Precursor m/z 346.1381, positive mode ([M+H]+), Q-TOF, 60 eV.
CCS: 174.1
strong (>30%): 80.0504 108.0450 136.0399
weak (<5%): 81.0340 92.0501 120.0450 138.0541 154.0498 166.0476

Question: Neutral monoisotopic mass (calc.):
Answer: 345.1300
Question: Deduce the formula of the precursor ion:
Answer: C15H19F3N3O3+
Question: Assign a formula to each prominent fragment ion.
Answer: 138.0541 C7H8NO2+; 108.0450 C6H6NO+
Question: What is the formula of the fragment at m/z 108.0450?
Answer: C6H6NO+
Question: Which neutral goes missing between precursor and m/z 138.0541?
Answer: C8H11F3N2O
Question: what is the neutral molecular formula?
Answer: C15H18F3N3O3
Question: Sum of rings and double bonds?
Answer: 7
Question: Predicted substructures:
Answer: amide, pyridine, pyrrolidine, trifluoromethyl
Question: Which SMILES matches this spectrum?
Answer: CCOc1nc(C)ccc1C(=O)N1CC(C(N)=O)C(C(F)(F)F)C1
